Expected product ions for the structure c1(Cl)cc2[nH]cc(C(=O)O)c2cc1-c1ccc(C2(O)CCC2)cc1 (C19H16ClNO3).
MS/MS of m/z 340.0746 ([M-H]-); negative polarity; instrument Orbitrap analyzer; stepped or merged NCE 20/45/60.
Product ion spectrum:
225.035 9
232.076 16 C16H10NO-
268.052 100 C16H11ClNO-
296.084 14 C18H15ClNO-
312.042 6 C17H11ClNO3-
340.073 69 C19H15ClNO3-
